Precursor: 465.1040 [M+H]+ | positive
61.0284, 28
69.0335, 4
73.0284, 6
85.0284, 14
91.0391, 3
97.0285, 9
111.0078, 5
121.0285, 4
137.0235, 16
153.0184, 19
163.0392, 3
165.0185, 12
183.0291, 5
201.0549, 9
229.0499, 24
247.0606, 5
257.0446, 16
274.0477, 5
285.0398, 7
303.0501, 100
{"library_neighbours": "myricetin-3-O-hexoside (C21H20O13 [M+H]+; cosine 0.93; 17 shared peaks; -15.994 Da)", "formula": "C21H20O12", "fragments": "303.0501 C15H11O7+; 285.0398 C15H9O6+; 257.0446 C14H9O5+; 165.0185 C8H5O4+; 153.0184 C7H5O4+; 97.0285 C5H5O2+; 85.0284 C4H5O2+; 61.0284 C2H5O2+", "neutral_losses": "C6H10O5 (an anhydrohexose) to 303.0501, C6H12O6 (a hexose) to 285.0398", "np_class": "Shikimates and Phenylpropanoids / Flavonoids", "smiles": "O=c1c(OC2OC(CO)C(O)C(O)C2O)c(-c2ccc(O)c(O)c2)oc2cc(O)cc(O)c12", "reported_from": "Hypericum perforatum, Malus pumila, among others", "instrument": "Orbitrap ID-X", "collision_energy": "NCE 60"}
